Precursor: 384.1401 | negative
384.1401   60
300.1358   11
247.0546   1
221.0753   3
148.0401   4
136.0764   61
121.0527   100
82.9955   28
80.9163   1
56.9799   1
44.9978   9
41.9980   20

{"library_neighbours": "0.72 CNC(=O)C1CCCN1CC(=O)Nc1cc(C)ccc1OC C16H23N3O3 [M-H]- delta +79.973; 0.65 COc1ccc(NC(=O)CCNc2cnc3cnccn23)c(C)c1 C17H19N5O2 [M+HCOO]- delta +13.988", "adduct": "[M-H]-", "candidate_formulas": "C17H24FN3O4S (+0.6 ppm), C18H28NO4PS (-0.8 ppm), C20H23N3O3S (+3.5 ppm); 47 CHNOPSFCl formulas within 5 ppm", "formula": "C20H23N3O3S", "fragments": "300.1358 C16H18N3O3-, 148.0401 C8H6NO2-, 136.0764 C8H10NO-, 121.0527 C7H7NO-, 82.9955 C4H3S-, 41.9980 CNO-", "diagnostic_ions": "41.9980 = cyanate", "smiles": "COc1ccc(C)cc1NC(=O)N1CC2CC(NC(=O)c3cccs3)C1C2", "instrument": "Orbitrap ID-X", "collision_energy": "stepped or merged NCE 20/30/60"}
